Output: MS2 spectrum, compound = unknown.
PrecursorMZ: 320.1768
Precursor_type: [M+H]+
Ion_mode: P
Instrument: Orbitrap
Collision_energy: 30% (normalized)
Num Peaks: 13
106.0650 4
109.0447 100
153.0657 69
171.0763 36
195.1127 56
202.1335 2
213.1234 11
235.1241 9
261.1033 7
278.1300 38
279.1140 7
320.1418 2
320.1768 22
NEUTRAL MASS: 319.1696
PRECURSOR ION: C17H23FN3O2+
DIAGNOSTIC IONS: 109.0447 = fluorobenzyl
FORMULA: C17H22FN3O2
GROUPS: amide; benzene ring; pyrazole; aryl fluoride
SMILES: c1c(C(=O)NCc2ccc(F)cc2)c(OCCC)nn1CCC
